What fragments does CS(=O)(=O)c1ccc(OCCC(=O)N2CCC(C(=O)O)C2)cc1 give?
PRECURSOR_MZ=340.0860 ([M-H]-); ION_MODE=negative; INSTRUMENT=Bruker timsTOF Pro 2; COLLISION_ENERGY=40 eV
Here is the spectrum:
171.0125=100%(C7H7O3S-) 155.9889=51%(C6H4O3S-) 108.0213=20%(C6H4O2-) 92.0259=9%(C6H4O-)
Ion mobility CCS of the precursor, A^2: 194.6
